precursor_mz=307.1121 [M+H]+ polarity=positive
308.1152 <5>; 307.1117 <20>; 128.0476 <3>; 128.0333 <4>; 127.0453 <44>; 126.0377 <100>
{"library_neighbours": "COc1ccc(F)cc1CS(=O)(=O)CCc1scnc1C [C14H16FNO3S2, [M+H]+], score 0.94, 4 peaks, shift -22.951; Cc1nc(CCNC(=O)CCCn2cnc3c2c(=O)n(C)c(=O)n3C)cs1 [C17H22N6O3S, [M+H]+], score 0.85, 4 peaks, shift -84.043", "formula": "C15H18N2O3S", "precursor_ion": "C15H19N2O3S+", "smiles": "COCC(=O)Nc1ccc(OCc2sc(C)nc2C)cc1", "instrument": "Bruker timsTOF Pro 2", "collision_energy": "20 eV", "ccs": "169.8"}
